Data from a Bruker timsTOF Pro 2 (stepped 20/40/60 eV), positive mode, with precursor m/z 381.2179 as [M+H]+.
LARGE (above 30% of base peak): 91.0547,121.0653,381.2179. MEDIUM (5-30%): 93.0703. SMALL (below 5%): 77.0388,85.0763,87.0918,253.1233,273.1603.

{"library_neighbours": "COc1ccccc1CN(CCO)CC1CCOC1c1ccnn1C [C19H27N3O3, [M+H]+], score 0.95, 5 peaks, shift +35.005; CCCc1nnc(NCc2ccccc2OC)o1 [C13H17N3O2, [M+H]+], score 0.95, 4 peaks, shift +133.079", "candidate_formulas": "C14H30FN6O3P (+1.4 ppm), C23H28N2O3 (+1.7 ppm), C13H26F6N6 (-4.4 ppm), C15H29FN4O6 (+9.2 ppm), C20H30ClFN4 (-9.7 ppm); 53 CHNOPSFCl formulas within 10 ppm", "formula": "C23H28N2O3", "fragments": "121.0653 C8H9O+; 93.0703 C7H9+; 91.0547 C7H7+", "diagnostic_ions": "91.0547 = benzyl/tropylium", "smiles": "c1cccc2c1OCCC2CC(=O)N1CCN(Cc2ccccc2OC)CC1"}
